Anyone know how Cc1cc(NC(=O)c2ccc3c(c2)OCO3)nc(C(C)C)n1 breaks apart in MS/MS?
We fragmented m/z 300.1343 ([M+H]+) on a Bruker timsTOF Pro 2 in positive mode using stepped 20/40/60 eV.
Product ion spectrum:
84.045 27, 121.029 326 C7H5O2+, 149.024 1000 C8H5O3+, 153.103 320, 300.135 955 C16H18N3O3+
Collision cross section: 175.1
